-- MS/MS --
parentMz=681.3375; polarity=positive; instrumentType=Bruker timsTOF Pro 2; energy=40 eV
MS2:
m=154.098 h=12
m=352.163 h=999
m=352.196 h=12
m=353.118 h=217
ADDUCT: [2M+Na]+
FORMULA: C18H23N3O3
SMILES: CC1C(=O)NCCN1C(=O)C1CCCN(C(=O)c2ccccc2)C1
